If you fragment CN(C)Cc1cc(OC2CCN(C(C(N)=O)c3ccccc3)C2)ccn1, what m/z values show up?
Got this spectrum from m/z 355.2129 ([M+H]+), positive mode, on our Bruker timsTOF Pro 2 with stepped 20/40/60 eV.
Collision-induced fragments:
70.0652|7 C4H8N+,77.0387|3 C6H5+,79.0544|17 C6H7+,91.0545|7 C7H7+,96.0445|5 C5H6NO+,106.0654|87 C7H8N+,131.0861|7 C10H11+,134.0605|28 C8H8NO+,153.1029|100 C8H13N2O+,158.0972|47 C11H12N+,175.1237|4 C11H15N2+,203.1187|80 C12H15N2O+,355.2131|23 C20H27N4O2+
